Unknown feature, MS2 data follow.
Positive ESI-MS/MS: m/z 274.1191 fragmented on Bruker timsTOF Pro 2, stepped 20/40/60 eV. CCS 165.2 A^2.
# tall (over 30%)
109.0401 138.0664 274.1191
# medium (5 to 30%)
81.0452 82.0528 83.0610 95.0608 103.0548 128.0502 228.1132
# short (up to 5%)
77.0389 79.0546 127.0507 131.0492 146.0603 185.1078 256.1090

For [M+H]+ the neutral molecule weighs 274.1191 - 1.0073 = 273.1118.
Searched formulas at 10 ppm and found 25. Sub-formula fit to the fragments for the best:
C14H15N3O3 +1.8 ppm, 100%
C11H16FN3O4 -2.4 ppm, 93%
C9H16ClN7O +4.9 ppm, 86%
C8H16N7O2P +5.5 ppm, 100%
Tied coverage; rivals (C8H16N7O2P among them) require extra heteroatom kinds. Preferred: C14H15N3O3, +1.8 ppm, RDBE 9.
Fragment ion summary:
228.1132 C13H14N3O+, loss of formic acid (or H2O + CO) (CH2O2)
138.0664 C6H8N3O+, loss of C8H8O2
109.0401 C5H5N2O+, loss of C9H11NO2
103.0548 C8H7+, loss of C6H9N3O3
83.0610 C4H7N2+, loss of C10H9NO3
82.0528 C4H6N2+, loss of C10H10NO3
81.0452 C4H5N2+, loss of C10H11NO3
The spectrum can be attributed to 3-[(1-methyl-1H-pyrazol-5-yl)formamido]-2-phenylpropanoic acid, C14H15N3O3, Cn1nccc1C(=O)NCC(C(=O)O)c1ccccc1.
